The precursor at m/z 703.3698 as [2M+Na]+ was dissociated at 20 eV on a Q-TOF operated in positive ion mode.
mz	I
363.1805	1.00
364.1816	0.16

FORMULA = C19H24N4O2
